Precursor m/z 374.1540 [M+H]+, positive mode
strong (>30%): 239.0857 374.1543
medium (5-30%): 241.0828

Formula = C19H23N3O3S
Smiles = O=C(CCN1CCN(S(=O)(=O)c2ccccc2)CC1)Nc1ccccc1
Instrument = Bruker timsTOF Pro 2
Collision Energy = 20 eV
Ccs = 195.1
